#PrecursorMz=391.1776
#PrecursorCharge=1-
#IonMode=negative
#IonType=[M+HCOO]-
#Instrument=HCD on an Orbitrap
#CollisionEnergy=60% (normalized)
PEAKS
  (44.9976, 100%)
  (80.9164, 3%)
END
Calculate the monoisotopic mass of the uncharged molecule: 346.1794. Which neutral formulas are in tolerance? C21H22N4O (+0.1 ppm), C13H23F5N4O (+0.6 ppm), C13H24ClFN8 (-0.7 ppm), C13H26N6O3S (+2.0 ppm), C14H28F2O7 (-2.6 ppm); 23 CHNOPSFCl formulas within 5 ppm. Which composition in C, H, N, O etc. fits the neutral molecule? C21H22N4O. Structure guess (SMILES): CCC(C(=O)N1CC(n2cc(-c3ccccc3)nn2)C1)c1ccccc1.
